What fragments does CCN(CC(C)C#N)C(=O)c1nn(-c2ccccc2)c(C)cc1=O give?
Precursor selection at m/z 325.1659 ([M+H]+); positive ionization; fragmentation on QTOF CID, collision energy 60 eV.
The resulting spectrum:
big peaks, 30-100% | 142.053 [C9H6N2+]
mid-size peaks, 5-30% | 77.039 [C6H5+], 89.039, 103.055, 115.042, 116.050, 130.066, 155.061 [C10H7N2+], 156.069 [C10H8N2+], 185.072 [C11H9N2O+]
small peaks, 0-5% | 114.035, 118.065, 128.050, 144.045
Collision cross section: 171.0
